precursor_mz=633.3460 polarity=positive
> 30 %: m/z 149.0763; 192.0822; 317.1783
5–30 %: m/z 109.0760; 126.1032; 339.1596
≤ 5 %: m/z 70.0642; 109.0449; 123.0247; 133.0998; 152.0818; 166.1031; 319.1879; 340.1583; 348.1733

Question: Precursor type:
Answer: [2M+H]+
Question: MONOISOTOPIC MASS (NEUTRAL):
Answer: 316.1699
Question: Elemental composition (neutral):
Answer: C17H21FN4O
Question: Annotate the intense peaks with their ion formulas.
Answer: 192.0822 C11H11FNO+; 149.0763 C10H10F+; 126.1032 C6H12N3+
Question: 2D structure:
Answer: Cn1cc(CCNC(=O)N2CCCC2c2ccc(F)cc2)cn1
Question: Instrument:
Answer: Bruker timsTOF Pro 2
Question: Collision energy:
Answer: 20/40/60 eV combined
Question: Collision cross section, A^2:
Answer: 243.5
